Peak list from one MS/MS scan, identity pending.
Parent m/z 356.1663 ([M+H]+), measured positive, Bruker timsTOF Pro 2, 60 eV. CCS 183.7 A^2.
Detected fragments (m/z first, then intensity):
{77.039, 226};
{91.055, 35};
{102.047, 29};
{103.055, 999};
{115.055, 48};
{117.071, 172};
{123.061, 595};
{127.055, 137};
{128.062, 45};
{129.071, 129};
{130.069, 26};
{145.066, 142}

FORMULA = C21H22FNO3
SMILES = COC(=O)C1CN(C(=O)C(C)c2cccc(F)c2)CC1c1ccccc1
NAME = methyl (3S,4R)-1-[2-(3-fluorophenyl)propanoyl]-4-phenylpyrrolidine-3-carboxylate
